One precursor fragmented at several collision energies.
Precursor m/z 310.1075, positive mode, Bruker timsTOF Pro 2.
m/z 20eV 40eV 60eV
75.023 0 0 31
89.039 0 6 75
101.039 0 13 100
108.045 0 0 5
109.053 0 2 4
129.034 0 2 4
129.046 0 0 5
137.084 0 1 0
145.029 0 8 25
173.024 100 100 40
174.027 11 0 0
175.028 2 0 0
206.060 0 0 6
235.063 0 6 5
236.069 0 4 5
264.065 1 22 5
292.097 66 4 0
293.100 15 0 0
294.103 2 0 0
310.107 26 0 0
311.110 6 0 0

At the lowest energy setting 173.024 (C10H5O3+) is the base peak; at the highest, 101.039 (C8H5+) is.
Q: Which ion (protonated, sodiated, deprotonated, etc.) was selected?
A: [M+H]+
Q: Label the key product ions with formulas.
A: 292.097 C18H14NO3+, 264.065 C16H10NO3+, 173.024 C10H5O3+, 145.029 C9H5O2+, 101.039 C8H5+, 89.039 C7H5+, 75.023 C6H3+
Q: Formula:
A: C18H15NO4
Q: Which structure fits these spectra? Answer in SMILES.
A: CCOc1ccc(NC(=O)c2cc3ccccc3oc2=O)cc1
Q: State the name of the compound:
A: N-(4-ethoxyphenyl)-2-oxo-2H-chromene-3-carboxamide
